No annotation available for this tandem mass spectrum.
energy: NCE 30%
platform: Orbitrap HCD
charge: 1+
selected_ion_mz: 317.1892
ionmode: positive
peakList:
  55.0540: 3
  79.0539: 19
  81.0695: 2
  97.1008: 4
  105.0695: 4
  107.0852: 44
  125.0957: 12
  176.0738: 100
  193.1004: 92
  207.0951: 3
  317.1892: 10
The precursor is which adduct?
[M+H]+
Which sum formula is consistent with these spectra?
C15H28N2O3S
Substructure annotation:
amide; sulfonamide; piperidine
Structure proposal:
CS(=O)(=O)N1CCC(CNC(=O)CCC2CCCC2)CC1
